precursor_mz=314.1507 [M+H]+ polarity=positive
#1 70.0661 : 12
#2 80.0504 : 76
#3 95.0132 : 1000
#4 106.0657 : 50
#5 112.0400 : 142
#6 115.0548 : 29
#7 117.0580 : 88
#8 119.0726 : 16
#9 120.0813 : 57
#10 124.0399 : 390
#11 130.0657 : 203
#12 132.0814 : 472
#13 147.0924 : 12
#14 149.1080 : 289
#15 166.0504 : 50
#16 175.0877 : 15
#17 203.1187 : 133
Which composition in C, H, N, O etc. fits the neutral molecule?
C17H19N3O3
Which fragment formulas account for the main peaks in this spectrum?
132.0814 C9H10N+, 124.0399 C6H6NO2+, 95.0132 C5H3O2+
Identify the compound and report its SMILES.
O=C(NCCC(=O)N1CCCC1c1cccnc1)c1ccco1
Which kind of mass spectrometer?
Bruker timsTOF Pro 2
Which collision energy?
40 eV
Collision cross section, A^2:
168.0
